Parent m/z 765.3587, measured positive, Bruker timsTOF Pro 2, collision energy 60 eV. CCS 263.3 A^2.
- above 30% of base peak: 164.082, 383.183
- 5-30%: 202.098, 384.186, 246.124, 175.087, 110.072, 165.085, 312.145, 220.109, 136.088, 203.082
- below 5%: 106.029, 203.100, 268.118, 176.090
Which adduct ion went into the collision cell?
[2M+H]+
Suggest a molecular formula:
C19H22N6O3
Identify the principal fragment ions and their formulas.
383.183 C19H23N6O3+, 312.145 C16H18N5O2+, 246.124 C13H16N3O2+, 220.109 C11H14N3O2+, 202.098 C11H12N3O+, 175.087 C10H11N2O+, 164.082 C8H10N3O+, 110.072 C5H8N3+
Degrees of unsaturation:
12
Inferred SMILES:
c1nn(C)cc1N1CCC(NC(=O)c2cccc(C(=O)N3CCCC3)n2)C1=O
